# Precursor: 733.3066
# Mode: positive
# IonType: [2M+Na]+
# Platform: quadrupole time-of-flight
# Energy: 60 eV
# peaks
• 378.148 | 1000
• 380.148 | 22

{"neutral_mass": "355.1584", "formula": "C21H22FNO3"}
